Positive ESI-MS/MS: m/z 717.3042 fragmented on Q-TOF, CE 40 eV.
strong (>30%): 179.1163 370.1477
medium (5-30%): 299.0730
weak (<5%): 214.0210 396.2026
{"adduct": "[2M+Na]+", "formula": "C14H20F3N5O2"}
